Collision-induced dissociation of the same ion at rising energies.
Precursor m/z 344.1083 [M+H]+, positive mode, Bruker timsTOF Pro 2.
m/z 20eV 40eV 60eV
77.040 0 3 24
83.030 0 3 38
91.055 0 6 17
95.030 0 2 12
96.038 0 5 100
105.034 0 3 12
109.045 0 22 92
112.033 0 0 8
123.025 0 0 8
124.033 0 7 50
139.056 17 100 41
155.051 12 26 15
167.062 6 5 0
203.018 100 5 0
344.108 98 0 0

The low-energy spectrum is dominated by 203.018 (C8H8FO3S+), the high-energy spectrum by 96.038 (C6H5F+).
FORMULA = C14H18FN3O4S
SMILES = N(c1nnc(C(C)(C)C)o1)S(=O)(=O)c1ccc(OC)c(F)c1C
NAME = N-(5-tert-butyl-1,3,4-oxadiazol-2-yl)-3-fluoro-4-methoxy-2-methylbenzene-1-sulfonamide
